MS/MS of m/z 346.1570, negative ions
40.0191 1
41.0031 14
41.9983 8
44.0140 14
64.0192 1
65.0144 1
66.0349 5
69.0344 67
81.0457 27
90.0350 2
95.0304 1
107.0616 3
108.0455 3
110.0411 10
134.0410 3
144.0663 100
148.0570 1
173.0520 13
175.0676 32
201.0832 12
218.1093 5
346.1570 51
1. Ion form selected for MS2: [M-H]-
2. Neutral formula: C18H22FN3O3
3. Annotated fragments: 201.0832 C12H10FN2-, 175.0676 C10H8FN2-, 173.0520 C10H6FN2-, 144.0663 C6H10NO3-, 81.0457 C4H5N2-, 69.0344 C4H5O-, 44.0140 CH2NO-, 41.0031 C2HO-
4. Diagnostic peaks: 41.9983 = cyanate
5. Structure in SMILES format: Cc1c(C(C)NC(=O)C2(O)CCOCC2)cnn1-c1ccc(F)cc1
6. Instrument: Orbitrap ID-X, MSn scans merged into one pseudo-MS2
7. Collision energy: NCE 20/30/40/45/60 merged
